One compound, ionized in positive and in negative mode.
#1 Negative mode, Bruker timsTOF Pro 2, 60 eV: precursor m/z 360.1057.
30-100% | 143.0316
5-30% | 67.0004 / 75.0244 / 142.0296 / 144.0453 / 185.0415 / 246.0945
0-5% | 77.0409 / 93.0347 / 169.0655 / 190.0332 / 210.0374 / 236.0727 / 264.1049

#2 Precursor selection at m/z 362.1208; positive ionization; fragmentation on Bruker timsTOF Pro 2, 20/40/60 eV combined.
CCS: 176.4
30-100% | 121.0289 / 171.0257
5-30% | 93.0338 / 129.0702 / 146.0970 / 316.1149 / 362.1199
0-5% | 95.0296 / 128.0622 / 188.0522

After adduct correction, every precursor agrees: 361.1130 from 360.1057 as [M-H]-, 361.1135 from 362.1208 as [M+H]+.
- State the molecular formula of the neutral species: C19H17F2NO4
- Fragment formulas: from the [M-H]- precursor, 246.0945 C11H14F2NO3-; 144.0453 C9H6NO-; 143.0316 C7H5F2O-; 142.0296 C9H4NO-; 75.0244 C6H3-
- What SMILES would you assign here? O=C(O)C1CCC(c2ccccc2)N1C(=O)c1ccc(OC(F)F)cc1
